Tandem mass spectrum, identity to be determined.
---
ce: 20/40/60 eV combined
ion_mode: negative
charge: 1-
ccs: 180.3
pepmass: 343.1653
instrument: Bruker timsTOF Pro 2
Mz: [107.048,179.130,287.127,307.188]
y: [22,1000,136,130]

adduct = [M+Cl]-
formula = C14H24N6O2
groups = amide, tertiary amine, urea, piperazine, imidazole
smiles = C(CNC(C)=O)NC(=O)N1CCN(CC)C(c2ncc[nH]2)C1
